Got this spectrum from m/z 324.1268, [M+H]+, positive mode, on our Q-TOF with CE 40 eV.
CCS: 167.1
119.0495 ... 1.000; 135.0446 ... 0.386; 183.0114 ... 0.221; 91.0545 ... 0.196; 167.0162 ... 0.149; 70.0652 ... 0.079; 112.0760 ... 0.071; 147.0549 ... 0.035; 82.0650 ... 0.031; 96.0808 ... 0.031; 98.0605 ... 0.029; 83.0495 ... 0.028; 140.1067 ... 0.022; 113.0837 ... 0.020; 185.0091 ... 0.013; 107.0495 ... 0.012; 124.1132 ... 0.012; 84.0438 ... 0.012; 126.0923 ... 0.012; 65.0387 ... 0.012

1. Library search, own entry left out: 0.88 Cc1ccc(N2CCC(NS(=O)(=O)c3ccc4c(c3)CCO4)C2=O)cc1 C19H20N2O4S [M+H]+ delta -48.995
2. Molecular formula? C16H21NO4S
3. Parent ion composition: C16H22NO4S+
4. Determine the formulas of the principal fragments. 183.0114 C8H7O3S+; 119.0495 C8H7O+; 91.0545 C7H7+
5. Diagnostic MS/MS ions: 91.0545 = benzyl/tropylium
6. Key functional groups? sulfonamide, benzene ring
7. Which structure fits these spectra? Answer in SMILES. N(CC1CCOC1)(C1CC1)S(=O)(=O)c1ccc2c(c1)CCO2
